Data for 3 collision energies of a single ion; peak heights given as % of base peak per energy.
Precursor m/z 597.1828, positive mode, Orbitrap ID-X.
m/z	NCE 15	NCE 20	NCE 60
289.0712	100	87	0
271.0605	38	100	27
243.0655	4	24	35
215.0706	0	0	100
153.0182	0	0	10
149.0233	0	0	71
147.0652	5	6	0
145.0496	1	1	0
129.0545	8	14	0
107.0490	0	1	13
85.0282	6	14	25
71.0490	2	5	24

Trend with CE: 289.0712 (C15H13O6+) dominant early, 215.0706 (C13H11O3+) dominant late.
What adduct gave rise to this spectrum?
[M+H]+
What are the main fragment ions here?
289.0712 C15H13O6+, 271.0605 C15H11O5+, 243.0655 C14H11O4+, 215.0706 C13H11O3+, 149.0233 C8H5O3+, 129.0545 C6H9O3+, 107.0490 C7H7O+, 85.0282 C4H5O2+
Assigned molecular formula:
C27H32O15
Class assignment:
Flavonoid glycosides
Give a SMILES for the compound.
CC1OC(OCC2OC(Oc3cc(O)cc4c3C(=O)C(O)(Cc3ccc(O)cc3)O4)C(O)C(O)C2O)C(O)C(O)C1O
